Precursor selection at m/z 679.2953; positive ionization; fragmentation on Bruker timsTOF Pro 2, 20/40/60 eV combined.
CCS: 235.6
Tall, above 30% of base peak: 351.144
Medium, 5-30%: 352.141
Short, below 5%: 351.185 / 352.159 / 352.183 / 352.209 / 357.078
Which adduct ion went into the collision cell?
[2M+Na]+
Formula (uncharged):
C17H20N4O3
